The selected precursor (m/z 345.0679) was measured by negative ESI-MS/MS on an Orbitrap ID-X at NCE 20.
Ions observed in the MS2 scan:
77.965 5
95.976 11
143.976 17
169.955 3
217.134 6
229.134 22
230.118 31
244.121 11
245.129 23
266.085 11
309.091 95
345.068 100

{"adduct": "[M-H]-", "formula": "C14H19ClN2O4S", "smiles": "CC(NC(=O)c1cc(S(N)(=O)=O)c(Cl)o1)C1CC2CCC1C2"}
